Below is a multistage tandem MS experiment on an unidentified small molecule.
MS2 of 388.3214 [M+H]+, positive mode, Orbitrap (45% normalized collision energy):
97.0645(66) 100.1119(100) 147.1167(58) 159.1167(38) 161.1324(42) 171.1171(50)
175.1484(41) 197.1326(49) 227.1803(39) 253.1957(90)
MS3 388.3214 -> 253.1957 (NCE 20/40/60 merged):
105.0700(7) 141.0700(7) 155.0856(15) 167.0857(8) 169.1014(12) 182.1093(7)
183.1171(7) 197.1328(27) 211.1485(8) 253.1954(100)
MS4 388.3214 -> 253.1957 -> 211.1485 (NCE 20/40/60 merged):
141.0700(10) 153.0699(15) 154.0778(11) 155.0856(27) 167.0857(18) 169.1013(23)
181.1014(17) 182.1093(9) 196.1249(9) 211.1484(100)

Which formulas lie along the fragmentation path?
C25H42NO2+ -(C6H17NO2)-> C19H25+ -(C3H6)-> C16H19+
Q: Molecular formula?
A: C25H41NO2
Q: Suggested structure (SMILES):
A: CCN(CC)CCOC1CCC2(C)C(=CCC3C4CCC(=O)C4(C)CCC32)C1
